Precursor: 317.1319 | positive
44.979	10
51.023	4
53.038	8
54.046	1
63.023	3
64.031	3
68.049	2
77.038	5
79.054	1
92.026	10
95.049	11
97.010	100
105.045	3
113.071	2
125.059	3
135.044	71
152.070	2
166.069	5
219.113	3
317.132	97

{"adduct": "[M+H]+", "candidate_formulas": "C17H20N2O2S (+0.2 ppm), C9H22ClFN6OS (-0.7 ppm), C25H16 (-1.8 ppm), C11H23Cl2FN4O (+4.2 ppm); 26 CHNOPSFCl formulas within 5 ppm", "formula": "C17H20N2O2S", "smiles": "COc1ccc(C(=O)NC2CCN(Cc3ccsc3)C2)cc1", "name": "4-methoxy-N-{1-[(thiophen-3-yl)methyl]pyrrolidin-3-yl}benzamide", "instrument": "Orbitrap ID-X, MSn scans merged into one pseudo-MS2", "collision_energy": "NCE 20/40/45/60 merged"}
